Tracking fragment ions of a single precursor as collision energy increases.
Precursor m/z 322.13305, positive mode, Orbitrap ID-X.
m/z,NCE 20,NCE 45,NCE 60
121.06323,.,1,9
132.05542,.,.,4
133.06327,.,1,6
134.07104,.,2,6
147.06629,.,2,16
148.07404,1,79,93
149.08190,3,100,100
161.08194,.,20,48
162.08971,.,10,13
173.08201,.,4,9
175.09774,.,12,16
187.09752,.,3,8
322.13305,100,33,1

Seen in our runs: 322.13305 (C14H20N5O2S+) tops the low-energy scan, 149.08190 (C7H9N4+) tops the high-energy scan.
Q: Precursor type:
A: [M+H]+
Q: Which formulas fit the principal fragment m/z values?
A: 175.09774 C9H11N4+; 162.08971 C8H10N4+; 161.08194 C8H9N4+; 149.08190 C7H9N4+; 148.07404 C7H8N4+; 147.06629 C7H7N4+
Q: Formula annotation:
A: C14H19N5O2S
Q: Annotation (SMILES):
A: Cn1ccc2c(N3CCN(S(=O)(=O)C4CC4)CC3)ncnc21
